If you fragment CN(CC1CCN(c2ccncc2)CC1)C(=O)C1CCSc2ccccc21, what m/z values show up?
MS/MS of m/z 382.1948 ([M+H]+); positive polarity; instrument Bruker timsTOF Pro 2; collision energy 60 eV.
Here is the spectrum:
190.1344; 44,
175.1235; 50,
162.1148; 50,
161.1078; 98,
149.0424; 70,
147.0921; 40,
133.0766; 38,
120.0697; 100,
116.0625; 51,
108.0686; 63,
107.0615; 88,
93.0580; 35
